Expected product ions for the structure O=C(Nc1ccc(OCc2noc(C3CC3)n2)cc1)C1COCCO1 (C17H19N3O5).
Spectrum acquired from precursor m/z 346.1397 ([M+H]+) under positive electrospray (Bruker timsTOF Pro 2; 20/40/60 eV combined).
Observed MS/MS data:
69.0344 58 C4H5O+
87.0449 483 C4H7O2+
94.0658 63 C6H8N+
95.0609 61 C5H7N2+
119.0608 76
122.0607 90 C7H8NO+
123.0556 143 C6H7N2O+
135.0559 42
147.0556 324 C8H7N2O+
162.0667 77 C8H8N3O+
164.0822 983 C8H10N3O+
165.0661 76
171.0555 49 C10H7N2O+
188.0823 67 C10H10N3O+
216.0775 185 C11H10N3O2+
232.1087 999 C12H14N3O2+
237.0883 61
242.0934 44 C13H12N3O2+
278.1140 755 C13H16N3O4+
346.1405 189 C17H20N3O5+
